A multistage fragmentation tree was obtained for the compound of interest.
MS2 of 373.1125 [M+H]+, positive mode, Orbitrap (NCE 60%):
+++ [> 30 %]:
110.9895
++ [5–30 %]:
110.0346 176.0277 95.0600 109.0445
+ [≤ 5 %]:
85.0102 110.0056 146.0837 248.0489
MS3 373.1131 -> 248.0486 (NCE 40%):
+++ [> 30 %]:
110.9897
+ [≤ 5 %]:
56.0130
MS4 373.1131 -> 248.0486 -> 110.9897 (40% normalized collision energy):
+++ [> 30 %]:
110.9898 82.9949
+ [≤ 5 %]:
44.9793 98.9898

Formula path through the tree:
C18H18FN4O2S+ -(C7H8FN)-> C11H10N3O2S+
{"formula": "C18H17FN4O2S", "smiles": "O=C(NCc1cccc(F)c1)N1CCC(c2noc(-c3cccs3)n2)C1"}
